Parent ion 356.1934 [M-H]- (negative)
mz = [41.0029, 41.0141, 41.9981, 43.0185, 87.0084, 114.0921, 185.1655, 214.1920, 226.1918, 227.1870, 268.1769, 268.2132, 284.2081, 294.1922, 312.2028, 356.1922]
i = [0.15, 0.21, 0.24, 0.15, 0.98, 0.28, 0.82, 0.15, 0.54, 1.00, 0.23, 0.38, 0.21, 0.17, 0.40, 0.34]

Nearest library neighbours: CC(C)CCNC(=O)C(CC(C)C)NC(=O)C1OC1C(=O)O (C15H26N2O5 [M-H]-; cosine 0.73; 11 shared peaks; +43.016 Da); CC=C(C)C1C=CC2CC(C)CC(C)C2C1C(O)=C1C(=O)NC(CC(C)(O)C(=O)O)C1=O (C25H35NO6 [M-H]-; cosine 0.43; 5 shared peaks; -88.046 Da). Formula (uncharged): C15H27N5O5. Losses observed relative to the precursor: CO2 (carbon dioxide) to 312.2028. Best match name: (2S,3S)-3-[[(2S)-1-(4-carbamimidamidobutylamino)-4-methyl-1-oxopentan-2-yl]carbamoyl]oxirane-2-carboxylic acid. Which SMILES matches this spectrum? CC(C)CC(NC(=O)C1OC1C(=O)O)C(=O)NCCCCN=C(N)N. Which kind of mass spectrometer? Orbitrap ID-X. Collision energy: NCE 15/20/30/60 merged.
